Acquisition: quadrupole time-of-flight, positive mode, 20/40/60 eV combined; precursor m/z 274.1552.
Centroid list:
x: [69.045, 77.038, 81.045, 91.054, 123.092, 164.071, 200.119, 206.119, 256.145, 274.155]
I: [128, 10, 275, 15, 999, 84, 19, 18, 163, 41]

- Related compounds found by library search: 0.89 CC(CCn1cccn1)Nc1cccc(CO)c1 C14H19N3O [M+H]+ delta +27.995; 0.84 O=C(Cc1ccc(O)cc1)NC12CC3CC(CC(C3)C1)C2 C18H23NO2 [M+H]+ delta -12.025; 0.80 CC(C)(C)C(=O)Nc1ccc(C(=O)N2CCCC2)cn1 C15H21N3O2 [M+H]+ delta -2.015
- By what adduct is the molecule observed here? [M+H]+
- Assigned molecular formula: C15H19N3O2
- What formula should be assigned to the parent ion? C15H20N3O2+
- Translate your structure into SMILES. Cc1cc(NC(C)CCn2cccn2)cc(C(=O)O)c1
